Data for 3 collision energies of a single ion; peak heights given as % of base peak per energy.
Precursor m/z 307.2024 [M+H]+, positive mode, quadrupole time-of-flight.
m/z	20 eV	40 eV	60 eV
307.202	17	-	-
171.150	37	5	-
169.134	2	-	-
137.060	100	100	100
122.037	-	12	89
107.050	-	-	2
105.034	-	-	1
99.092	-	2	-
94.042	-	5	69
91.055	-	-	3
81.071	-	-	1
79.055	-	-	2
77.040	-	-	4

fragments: 171.150 C9H19N2O+; 137.060 C8H9O2+; 122.037 C7H6O2+; 94.042 C6H6O+
formula: C17H26N2O3
smiles: COc1cc(CN2CCN(C3CCOCC3)CC2)ccc1O
